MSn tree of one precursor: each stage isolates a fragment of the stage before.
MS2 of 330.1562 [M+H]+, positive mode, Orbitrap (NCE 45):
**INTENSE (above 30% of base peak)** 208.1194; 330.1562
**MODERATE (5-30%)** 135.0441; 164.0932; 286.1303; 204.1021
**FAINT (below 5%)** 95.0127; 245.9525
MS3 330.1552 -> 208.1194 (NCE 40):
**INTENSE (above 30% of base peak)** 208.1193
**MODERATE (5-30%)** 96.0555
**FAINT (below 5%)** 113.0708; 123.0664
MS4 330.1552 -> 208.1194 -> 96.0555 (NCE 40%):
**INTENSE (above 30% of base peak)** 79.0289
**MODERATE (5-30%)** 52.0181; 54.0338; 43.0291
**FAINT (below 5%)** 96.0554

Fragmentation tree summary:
C16H20N5O3+ -(C7H6O2)-> C9H14N5O+
1. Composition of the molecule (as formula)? C16H19N5O3
2. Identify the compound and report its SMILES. Nc1nc(N2CCOCC2)nc(N)c1Cc1ccc2c(c1)OCO2
